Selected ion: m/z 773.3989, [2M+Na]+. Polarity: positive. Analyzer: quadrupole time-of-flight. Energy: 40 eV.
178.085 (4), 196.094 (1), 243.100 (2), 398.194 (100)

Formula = C21H29NO5
Fragments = 398.194 C21H29NNaO5+; 178.085 C8H13NNaO2+
Smiles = COc1ccc2c(c1)CCCC2CC(=O)N(CCC(=O)O)C1CCOCC1
Name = 3-[2-(6-methoxy-1,2,3,4-tetrahydronaphthalen-1-yl)-N-(oxan-4-yl)acetamido]propanoic acid
